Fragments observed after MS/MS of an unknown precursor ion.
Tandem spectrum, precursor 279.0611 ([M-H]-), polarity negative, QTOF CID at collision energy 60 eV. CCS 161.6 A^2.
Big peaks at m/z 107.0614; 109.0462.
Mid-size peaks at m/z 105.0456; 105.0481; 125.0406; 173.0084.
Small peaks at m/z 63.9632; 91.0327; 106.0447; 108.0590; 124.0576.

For [M-H]- the neutral molecule weighs 279.0611 + 1.0073 = 280.0684.
Accurate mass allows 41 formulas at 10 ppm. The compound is C13H13FN2O2S (+0.7 ppm, 8 rings plus double bonds).
Main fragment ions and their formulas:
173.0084 C7H6FO2S-, loss of C6H6N2
109.0462 C7H6F-, loss of C6H6N2O2S
107.0614 C6H7N2-, loss of C7H5FO2S
105.0456 C6H5N2-, loss of C7H7FO2S
Conclusion: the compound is Cc1cc(S(=O)(=O)Nc2ncccc2C)ccc1F, formula C13H13FN2O2S.
